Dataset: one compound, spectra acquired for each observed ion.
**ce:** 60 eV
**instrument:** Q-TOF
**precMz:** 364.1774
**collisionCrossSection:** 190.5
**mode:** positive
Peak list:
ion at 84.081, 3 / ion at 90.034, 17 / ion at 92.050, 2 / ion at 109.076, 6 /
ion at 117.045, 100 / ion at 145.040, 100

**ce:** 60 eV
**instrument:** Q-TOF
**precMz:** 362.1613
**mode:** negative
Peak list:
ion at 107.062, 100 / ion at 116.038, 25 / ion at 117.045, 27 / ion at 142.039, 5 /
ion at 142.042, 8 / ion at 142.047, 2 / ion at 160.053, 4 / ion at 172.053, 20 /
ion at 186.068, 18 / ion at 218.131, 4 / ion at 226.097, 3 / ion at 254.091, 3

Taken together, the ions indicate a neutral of 363.1701 from 364.1774 as [M+H]+, 363.1686 from 362.1613 as [M-H]-.
formula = C20H21N5O2
fragments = from the [M+H]+ precursor, 145.040 C8H5N2O+, 117.045 C7H5N2+, 109.076 C6H9N2+, 90.034 C6H4N+
smiles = Cc1ccc(NC(=O)C2CCCN(C(=O)c3ccc4[nH]cnc4c3)C2)nc1
